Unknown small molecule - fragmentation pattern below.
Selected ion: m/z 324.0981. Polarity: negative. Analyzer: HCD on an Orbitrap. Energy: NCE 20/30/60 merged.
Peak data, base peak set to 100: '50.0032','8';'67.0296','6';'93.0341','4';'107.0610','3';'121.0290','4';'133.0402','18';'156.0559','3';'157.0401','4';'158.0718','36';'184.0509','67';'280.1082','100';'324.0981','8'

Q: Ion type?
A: [M-H]-
Q: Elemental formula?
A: C17H15N3O4
Q: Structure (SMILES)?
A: Cc1ccc(CC(=O)Nc2cccc(-n3ccc(C(=O)O)n3)c2)o1
